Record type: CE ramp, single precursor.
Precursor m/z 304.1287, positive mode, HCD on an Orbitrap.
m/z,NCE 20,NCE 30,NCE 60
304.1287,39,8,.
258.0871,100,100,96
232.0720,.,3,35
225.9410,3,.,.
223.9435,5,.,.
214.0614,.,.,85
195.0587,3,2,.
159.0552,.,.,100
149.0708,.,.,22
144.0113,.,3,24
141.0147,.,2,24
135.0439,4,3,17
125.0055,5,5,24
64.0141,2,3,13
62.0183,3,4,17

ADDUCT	[M+H]+
FRAGMENTS	258.0871 C13H12N3O3+, 232.0720 C11H10N3O3+, 214.0614 C11H8N3O2+
FORMULA	C15H17N3O4
SMILES	CCOCCn1cnc2c(oc3nc(OC)cc(C)c32)c1=O
